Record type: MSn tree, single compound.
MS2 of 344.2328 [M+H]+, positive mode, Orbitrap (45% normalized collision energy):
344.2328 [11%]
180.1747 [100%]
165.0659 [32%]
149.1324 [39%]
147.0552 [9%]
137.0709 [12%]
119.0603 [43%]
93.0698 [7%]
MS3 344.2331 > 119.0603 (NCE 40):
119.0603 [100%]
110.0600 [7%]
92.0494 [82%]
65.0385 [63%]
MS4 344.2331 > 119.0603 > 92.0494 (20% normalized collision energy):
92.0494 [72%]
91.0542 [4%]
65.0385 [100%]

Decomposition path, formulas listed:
C20H30N3O2+ -(C13H23NO2)-> C7H7N2+ -(CHN)-> C6H6N+
FORMULA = C20H29N3O2
SMILES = CN(CC12CC3CC(CC(C3)C1)C2)C(=O)c1cn[nH]c1C1CCOC1
